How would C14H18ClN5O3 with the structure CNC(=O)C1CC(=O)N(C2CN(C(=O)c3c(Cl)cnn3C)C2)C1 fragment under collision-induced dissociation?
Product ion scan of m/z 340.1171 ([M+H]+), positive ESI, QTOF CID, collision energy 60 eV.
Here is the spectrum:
>30%: 143.001 [C5H4ClN2O+] | 5-30%: 126.055 [C6H8NO2+] | <5%: 87.996; 80.038 [C4H4N2+]; 140.071 [C7H10NO2+]; 122.060 [C7H8NO+]; 94.066 [C6H8N+]; 79.030
CCS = 260.3
